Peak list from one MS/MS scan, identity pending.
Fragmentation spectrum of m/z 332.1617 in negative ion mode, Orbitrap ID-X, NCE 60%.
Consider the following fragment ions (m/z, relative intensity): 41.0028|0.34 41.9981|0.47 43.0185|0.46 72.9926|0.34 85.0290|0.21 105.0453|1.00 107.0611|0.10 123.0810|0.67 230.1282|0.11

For [M-H]- the neutral molecule weighs 332.1617 + 1.0073 = 333.1690.
Only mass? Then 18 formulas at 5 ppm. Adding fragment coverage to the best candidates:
C17H23N3O4 +0.4 ppm, 100%
C10H23N9O2S -1.7 ppm, 91%
C14H24FN3O5 -3.1 ppm, 100%
C11H24N7O3P +3.5 ppm, 100%
C10H20FN9O3 +5.0 ppm, 100%
Fragment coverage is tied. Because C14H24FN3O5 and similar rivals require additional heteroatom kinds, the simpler C17H23N3O4 is chosen (+0.4 ppm; RDBE 8).
Explained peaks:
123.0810 C8H11O-, loss of C9H11N3O3
107.0611 C6H7N2-, loss of C11H15NO4
105.0453 C6H5N2-, loss of C11H17NO4
85.0290 C4H5O2-, loss of C13H17N3O2
72.9926 C2HO3-, loss of C15H21N3O
43.0185 C2H3O-, loss of C15H19N3O3
41.9981 CNO-, loss of C16H22N2O3; cyanate
41.0028 C2HO-, loss of C15H21N3O3
Cleaved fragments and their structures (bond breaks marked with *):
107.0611 *c1cnc2n1CCC2
105.0453 *c1cnc2n1CCC2
85.0290 *CCC(*)C(=O)O
72.9926 *OC(*)C(=O)O
Record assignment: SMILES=O=C(O)C1CCC(C2CCN(C(=O)c3cnc4n3CCC4)CC2)O1; formula=C17H23N3O4
